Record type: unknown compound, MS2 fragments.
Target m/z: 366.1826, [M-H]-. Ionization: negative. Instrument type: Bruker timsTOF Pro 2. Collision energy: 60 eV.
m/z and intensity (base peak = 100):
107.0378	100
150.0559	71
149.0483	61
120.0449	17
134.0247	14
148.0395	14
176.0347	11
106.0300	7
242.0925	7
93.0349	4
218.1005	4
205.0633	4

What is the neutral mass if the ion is [M-H]-? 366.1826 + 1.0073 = 367.1899 Da.
Exam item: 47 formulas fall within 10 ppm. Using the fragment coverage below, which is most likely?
C21H25N3O3 +0.8 ppm, 99%
C14H25N9OS -1.1 ppm, 100%
C15H26N7O2P +3.6 ppm, 99%
C19H30NO4P -3.7 ppm, 99%
C14H22FN9O2 +5.0 ppm, 100%
Tie-break: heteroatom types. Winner C21H25N3O3 (+0.8 ppm, RDBE 11); runner-up C14H25N9OS needs more element kinds.
Key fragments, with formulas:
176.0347 C9H6NO3-, loss of C12H18N2
150.0559 C8H8NO2-, loss of C13H16N2O
149.0483 C8H7NO2-, loss of C13H17N2O
148.0395 C8H6NO2-, loss of C13H18N2O
134.0247 C7H4NO2-, loss of C14H20N2O
120.0449 C7H6NO-, loss of C14H18N2O2
107.0378 C6H5NO-, loss of C15H19N2O2
Product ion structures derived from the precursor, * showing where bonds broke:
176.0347 *C(=O)c1cc(NC(C)=O)ccc1O
150.0559 *c1cc(NC(C)=O)ccc1O
149.0483 *c1cc(NC(C)=O)ccc1O
148.0395 *c1cc(NC(C)=O)ccc1O
The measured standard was N-(4-hydroxy-3-{4-[(3-methylphenyl)methyl]piperazine-1-carbonyl}phenyl)acetamide (C21H25N3O3), SMILES CC(=O)Nc1ccc(O)c(C(=O)N2CCN(Cc3cccc(C)c3)CC2)c1.
